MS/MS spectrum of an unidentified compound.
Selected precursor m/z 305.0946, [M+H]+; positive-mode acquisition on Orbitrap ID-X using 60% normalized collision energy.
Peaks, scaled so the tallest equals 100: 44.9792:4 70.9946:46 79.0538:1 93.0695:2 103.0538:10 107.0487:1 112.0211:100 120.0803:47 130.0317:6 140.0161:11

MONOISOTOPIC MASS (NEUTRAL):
304.0882
Formula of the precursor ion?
C15H17N2O3S+
Fragmentation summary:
140.0161 C6H6NOS+, 120.0803 C8H10N+, 112.0211 C5H6NS+, 103.0538 C8H7+
Write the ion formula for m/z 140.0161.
C6H6NOS+
Assign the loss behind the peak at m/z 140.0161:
C9H11NO2
Characteristic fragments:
120.0803 = phenylalanine immonium
Write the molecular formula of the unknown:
C15H16N2O3S
What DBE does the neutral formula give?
9
What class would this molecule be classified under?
Carboxylic acids and derivatives / Amino acids, peptides, and analogues
Contained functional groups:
carboxylic acid, amide, benzene ring, thiazole
Give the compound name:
EiM08-15093
Any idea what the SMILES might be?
O=C(Cc1csc(C)n1)NC(Cc1ccccc1)C(=O)O
